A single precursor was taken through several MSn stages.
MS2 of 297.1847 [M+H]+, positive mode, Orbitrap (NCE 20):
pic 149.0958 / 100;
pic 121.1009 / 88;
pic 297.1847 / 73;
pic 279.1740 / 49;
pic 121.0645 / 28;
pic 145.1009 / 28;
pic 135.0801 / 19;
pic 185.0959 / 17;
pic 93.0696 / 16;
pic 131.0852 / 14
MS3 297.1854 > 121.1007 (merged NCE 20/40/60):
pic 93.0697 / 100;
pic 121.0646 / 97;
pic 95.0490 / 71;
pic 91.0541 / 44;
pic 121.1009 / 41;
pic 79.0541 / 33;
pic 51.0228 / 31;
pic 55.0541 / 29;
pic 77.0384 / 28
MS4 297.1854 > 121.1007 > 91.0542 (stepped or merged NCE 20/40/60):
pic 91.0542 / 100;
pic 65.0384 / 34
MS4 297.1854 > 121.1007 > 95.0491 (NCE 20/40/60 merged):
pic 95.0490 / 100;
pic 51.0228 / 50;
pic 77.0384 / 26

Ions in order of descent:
C20H25O2+ -(C11H12O2)-> C9H13+ -(C2H6)-> C7H7+
1. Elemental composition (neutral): C20H24O2
2. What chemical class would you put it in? Lipids and lipid-like molecules > Steroids and steroid derivatives > Androstane steroids
3. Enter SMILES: C=C1CC2C(CCC3(C)C(=O)CCC23)C2(C)C=CC(=O)C=C12
4. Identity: Exemestane
